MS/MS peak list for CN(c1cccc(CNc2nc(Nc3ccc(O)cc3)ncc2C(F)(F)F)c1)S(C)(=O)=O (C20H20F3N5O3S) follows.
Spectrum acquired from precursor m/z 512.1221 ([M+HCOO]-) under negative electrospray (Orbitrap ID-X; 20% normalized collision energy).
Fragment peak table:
(466.114 999) (446.107 73) (388.137 384)
